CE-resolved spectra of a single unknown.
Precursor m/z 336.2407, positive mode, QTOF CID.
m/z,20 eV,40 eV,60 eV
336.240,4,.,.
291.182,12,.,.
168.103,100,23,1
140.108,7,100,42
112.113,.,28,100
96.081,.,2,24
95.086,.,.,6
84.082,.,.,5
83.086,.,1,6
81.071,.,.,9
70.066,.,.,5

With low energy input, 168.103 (C9H14NO2+) is the prominent product ion; with high energy input, 112.113 (C7H14N+) is.
1. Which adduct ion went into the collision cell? [M+H]+
2. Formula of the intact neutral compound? C17H29N5O2
3. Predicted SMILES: CN(C)C(CNC(=O)CN1CCCCCCC1=O)c1cnn(C)c1
4. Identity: N-[2-(dimethylamino)-2-(1-methyl-1H-pyrazol-4-yl)ethyl]-2-(2-oxoazocan-1-yl)acetamide
